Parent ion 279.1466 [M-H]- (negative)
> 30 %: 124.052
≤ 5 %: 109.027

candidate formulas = C13H20N4O3 (+1.2 ppm), C10H21FN4O4 (-2.9 ppm), C11H25N2O4P (-4.7 ppm), C11H17FN8 (-7.7 ppm), C11H19F3N4O (+9.9 ppm); 12 CHNOPSFCl formulas within 10 ppm
formula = C13H20N4O3
smiles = COc1nccc(NC(=O)NC2CCOC(C)(C)C2)n1
instrument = Bruker timsTOF Pro 2
collision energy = 20 eV
ccs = 172.1
